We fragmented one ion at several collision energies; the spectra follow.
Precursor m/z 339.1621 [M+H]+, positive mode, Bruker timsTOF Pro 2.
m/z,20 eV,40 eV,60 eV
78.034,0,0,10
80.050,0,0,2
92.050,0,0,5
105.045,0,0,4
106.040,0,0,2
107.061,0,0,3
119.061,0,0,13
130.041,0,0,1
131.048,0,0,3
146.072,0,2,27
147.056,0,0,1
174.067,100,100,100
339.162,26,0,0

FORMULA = C19H19FN4O
SMILES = Cc1cc(C)n2ncc(C(=O)N3CCCC3c3ccc(F)cc3)c2n1
